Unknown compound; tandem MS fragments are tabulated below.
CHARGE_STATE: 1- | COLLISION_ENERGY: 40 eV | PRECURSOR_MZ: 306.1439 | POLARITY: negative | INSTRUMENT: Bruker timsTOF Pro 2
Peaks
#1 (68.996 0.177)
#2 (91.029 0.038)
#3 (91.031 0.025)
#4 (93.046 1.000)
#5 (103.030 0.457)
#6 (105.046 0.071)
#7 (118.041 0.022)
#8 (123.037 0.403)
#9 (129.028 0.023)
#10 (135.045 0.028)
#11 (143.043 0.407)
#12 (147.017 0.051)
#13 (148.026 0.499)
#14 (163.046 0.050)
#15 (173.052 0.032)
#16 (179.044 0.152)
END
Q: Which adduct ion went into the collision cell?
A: [M-H]-
Q: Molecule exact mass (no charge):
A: 307.1508
Q: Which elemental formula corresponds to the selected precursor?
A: C13H19F3N3O2-
Q: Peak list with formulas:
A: 148.026 C5H3F3N2-; 103.030 C6H3N2-; 93.046 C5H5N2-
Q: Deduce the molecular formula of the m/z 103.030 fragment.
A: C6H3N2-
Q: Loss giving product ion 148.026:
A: C8H16NO2
Q: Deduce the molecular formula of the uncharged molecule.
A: C13H20F3N3O2
Q: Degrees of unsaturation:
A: 4
Q: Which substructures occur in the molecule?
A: amide, alcohol, pyrazole, trifluoromethyl
Q: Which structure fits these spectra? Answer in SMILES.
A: CCC(C)(C)NC(=O)Cn1cc(CCO)c(C(F)(F)F)n1
